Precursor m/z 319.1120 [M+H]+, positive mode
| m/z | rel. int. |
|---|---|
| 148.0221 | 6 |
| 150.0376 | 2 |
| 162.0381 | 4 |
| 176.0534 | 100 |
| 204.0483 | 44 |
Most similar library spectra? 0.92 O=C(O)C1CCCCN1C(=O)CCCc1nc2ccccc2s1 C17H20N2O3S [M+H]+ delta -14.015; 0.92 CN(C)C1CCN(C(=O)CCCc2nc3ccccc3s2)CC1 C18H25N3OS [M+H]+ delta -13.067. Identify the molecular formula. C16H18N2O3S. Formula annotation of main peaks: 204.0483 C11H10NOS+, 176.0534 C10H10NS+, 148.0221 C8H6NS+. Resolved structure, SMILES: O=C(O)C1CCCN1C(=O)CCCc1nc2ccccc2s1. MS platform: Bruker timsTOF Pro 2. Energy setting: 40 eV. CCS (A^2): 170.9.
